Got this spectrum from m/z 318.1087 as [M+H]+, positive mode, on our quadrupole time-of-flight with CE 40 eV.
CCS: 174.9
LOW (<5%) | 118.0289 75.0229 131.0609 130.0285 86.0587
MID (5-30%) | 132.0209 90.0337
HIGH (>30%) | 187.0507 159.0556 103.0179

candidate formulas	C15H15N3O5 (+0.8 ppm), C12H16FN3O6 (-2.8 ppm), C14H20ClNO5 (-5.0 ppm), C9H20ClN3O7 (+7.7 ppm), C10H21F2N3O2S2 (-9.2 ppm); 53 CHNOPSFCl formulas within 10 ppm
formula	C15H15N3O5
smiles	Cc1noc(-c2ccc(C(=O)N3CCOC(C(=O)O)C3)cc2)n1
